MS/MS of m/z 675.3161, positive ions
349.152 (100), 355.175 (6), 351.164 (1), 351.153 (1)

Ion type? [2M+Na]+. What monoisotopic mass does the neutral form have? 326.1630. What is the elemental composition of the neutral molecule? C19H22N2O3. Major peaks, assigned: 349.152 C19H22N2NaO3+. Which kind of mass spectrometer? Bruker timsTOF Pro 2. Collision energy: stepped 20/40/60 eV. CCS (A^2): 259.3.
